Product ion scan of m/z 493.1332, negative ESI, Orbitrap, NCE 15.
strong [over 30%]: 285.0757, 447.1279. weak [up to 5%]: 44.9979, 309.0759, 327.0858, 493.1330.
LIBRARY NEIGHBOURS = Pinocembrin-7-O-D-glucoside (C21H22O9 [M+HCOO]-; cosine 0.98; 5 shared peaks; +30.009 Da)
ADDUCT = [M+HCOO]-
NEUTRAL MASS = 448.1369
FORMULA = C22H24O10
FRAGMENTS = 447.1279 C22H23O10-; 327.0858 C18H15O6-; 285.0757 C16H13O5-
CLASS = Flavonoids / Flavonoid glycosides
NP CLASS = Shikimates and Phenylpropanoids; Flavonoids
SMILES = Oc1cc(OC2OC(CO)C(O)C(O)C2O)cc2c1C(=O)CC(c1ccc(OC)cc1)O2
NAME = Isosakuranin
REPORTED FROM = Prunus verecunda, Prunus leveilleana, Prunus serrulata and others
